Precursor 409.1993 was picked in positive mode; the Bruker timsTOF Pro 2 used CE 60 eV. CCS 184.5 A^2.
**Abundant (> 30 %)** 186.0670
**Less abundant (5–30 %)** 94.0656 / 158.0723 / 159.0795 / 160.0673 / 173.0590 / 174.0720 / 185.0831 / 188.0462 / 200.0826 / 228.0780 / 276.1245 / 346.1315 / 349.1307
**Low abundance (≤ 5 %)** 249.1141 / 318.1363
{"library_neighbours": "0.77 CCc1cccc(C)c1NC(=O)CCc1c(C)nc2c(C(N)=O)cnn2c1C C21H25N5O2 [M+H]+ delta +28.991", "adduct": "[M+H]+", "candidate_formulas": "C21H29F5S (+2.5 ppm), C21H24N6O3 (+2.5 ppm), C16H24F4N6O2 (+5.7 ppm), C13H31F3N6OS2 (-8.0 ppm), C15H29FN6O4S (-8.5 ppm); 110 CHNOPSFCl formulas within 10 ppm", "formula": "C21H24N6O3", "fragments": "94.0656 C6H8N+", "smiles": "CCNC(=O)c1cccc(NC(=O)CCc2c(C)nc3c(C(N)=O)cnn3c2C)c1"}
